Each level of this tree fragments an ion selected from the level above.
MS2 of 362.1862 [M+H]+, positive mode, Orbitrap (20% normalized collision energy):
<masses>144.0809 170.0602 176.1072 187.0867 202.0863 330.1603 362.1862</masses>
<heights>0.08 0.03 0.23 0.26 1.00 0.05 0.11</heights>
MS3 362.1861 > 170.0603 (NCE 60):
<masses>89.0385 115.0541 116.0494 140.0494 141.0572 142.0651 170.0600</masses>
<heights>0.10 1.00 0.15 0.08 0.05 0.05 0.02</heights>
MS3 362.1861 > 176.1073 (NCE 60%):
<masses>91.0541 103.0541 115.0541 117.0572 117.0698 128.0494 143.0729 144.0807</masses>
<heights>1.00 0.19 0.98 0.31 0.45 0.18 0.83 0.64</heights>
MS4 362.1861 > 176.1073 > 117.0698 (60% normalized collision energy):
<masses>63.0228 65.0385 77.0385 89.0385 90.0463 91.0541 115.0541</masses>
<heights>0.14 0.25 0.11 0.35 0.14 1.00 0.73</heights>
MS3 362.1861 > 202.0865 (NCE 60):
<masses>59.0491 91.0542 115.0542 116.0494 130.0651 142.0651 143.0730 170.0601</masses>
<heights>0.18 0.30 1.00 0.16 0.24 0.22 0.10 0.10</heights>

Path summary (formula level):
C22H24N3O2+ -(C11H16N2O)-> C11H8NO+
C22H24N3O2+ -(C11H10N2O)-> C11H14NO+ -(C2H5NO)-> C9H9+
C22H24N3O2+ -(C10H12N2)-> C12H12NO2+
Formula	C22H23N3O2
Class	Indoles and derivatives / Indolecarboxylic acids and derivatives
Smiles	C(COC)n1c(C(=O)NCCc2c[nH]c3ccccc23)cc2ccccc21
